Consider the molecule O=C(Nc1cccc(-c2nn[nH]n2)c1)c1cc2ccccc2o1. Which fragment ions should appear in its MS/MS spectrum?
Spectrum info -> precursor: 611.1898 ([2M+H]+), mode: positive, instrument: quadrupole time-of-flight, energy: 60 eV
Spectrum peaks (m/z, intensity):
(91.054 5%) (117.044 18%) (119.049 14%) (132.058 10%) (145.029 100%) (147.066 20%) (160.053 9%)
CCS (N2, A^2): 230.1
